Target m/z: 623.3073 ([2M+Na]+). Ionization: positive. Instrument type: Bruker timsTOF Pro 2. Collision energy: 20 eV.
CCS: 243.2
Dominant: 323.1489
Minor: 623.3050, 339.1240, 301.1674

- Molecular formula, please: C16H20N4O2
